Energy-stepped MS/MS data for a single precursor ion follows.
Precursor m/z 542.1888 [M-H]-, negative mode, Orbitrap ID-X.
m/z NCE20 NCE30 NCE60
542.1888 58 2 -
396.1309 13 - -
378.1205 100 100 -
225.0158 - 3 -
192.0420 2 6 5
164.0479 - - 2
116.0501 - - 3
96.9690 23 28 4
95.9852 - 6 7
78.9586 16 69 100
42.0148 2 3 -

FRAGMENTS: 96.9690 H2O4P-; 78.9586 O3P-
FORMULA: C23H34N3O10P
NAME: phosphoramidon
SMILES: CC(C)CC(NP(=O)(O)OC1OC(C)C(O)C(O)C1O)C(=O)NC(Cc1c[nH]c2ccccc12)C(=O)O
